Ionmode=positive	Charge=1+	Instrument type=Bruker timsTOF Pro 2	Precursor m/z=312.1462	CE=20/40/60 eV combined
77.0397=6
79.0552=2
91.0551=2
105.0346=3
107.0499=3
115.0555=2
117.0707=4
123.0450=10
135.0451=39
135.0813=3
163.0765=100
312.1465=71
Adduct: [M+H]+
Formula: C16H17N5O2
Groups: aniline nitrogen, benzene ring, pyrazole, pyrimidine
Smiles: Cn1cc2c(NCc3ccc4c(c3)OCCCO4)ncnc2n1
